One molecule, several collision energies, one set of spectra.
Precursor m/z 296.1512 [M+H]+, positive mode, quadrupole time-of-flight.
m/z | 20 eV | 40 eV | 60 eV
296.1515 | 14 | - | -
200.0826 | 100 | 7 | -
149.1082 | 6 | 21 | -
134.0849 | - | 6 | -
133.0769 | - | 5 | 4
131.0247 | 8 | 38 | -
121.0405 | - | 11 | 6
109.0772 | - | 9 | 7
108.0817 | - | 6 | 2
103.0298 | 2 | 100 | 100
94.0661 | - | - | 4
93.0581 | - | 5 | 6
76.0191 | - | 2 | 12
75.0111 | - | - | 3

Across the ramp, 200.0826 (C11H10N3O+) is the base peak at the low end and 103.0298 (C6H3N2+) at the high end.
Question: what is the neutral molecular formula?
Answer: C16H17N5O
Question: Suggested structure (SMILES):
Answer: Cc1n[nH]c(C)c1C1CCCN1C(=O)c1ccc(C#N)cn1
